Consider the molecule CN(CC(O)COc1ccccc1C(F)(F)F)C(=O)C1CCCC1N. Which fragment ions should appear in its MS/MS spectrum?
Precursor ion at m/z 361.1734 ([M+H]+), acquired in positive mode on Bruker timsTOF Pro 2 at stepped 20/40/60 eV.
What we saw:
HIGH, over 30% | 250.106 [C11H15F3NO2+],343.164 [C17H22F3N2O2+]
MID, 5 to 30% | 147.045 [C9H7O2+],210.093,232.095 [C11H13F3NO+],326.137 [C17H19F3NO2+],361.175 [C17H24F3N2O3+]
LOW, up to 5% | 84.081 [C5H10N+],112.076 [C6H10NO+],127.036 [C7H5F2+],133.047,133.065,153.052 [C9H7F2+],190.087,201.053 [C10H8F3O+],212.089,274.106 [C13H15F3NO2+],304.136 [C17H19FNO3+],345.152
